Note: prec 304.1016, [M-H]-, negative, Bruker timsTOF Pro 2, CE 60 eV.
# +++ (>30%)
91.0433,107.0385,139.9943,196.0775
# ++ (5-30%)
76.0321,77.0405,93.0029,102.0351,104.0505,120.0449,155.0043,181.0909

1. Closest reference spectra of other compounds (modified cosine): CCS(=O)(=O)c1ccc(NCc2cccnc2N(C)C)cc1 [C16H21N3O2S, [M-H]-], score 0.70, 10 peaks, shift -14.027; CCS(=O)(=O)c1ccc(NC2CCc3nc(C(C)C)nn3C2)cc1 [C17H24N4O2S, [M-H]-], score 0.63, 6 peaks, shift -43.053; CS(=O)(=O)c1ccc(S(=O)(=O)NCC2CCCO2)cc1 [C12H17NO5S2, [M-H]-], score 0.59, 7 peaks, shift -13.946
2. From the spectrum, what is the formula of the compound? C16H19NO3S
3. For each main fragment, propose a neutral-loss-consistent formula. 155.0043 C6H5NO2S-; 139.9943 C6H4O2S-; 104.0505 C7H6N-; 102.0351 C7H4N-; 93.0029 C2H5O2S-; 91.0433 C6H5N-; 77.0405 C6H5-; 76.0321 C6H4-
4. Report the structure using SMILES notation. CCS(=O)(=O)c1ccc(NCc2ccccc2CO)cc1
